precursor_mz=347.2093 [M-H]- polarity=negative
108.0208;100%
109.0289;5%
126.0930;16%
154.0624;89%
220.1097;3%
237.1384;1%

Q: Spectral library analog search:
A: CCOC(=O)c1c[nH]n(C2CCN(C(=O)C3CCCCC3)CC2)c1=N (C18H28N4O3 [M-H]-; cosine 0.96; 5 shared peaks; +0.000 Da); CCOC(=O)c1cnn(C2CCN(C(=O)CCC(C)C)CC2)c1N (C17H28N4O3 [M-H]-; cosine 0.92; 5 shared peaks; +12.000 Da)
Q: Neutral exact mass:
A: 348.2161
Q: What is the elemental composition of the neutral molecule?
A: C18H28N4O3
Q: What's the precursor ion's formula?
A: C18H27N4O3-
Q: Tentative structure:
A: CCOC(=O)c1c[nH]n(C2CCN(C(=O)CC3CCCC3)CC2)c1=N
Q: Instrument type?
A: Bruker timsTOF Pro 2
Q: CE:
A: 40 eV
Q: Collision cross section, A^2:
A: 198.3
